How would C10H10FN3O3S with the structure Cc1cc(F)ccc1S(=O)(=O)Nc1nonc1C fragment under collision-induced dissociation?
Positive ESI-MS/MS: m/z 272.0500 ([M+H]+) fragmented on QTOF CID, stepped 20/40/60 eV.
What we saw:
TALL: [83.029 109.045 173.007]
SHORT: [89.038 125.040 137.051 215.027]
CCS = 154.0
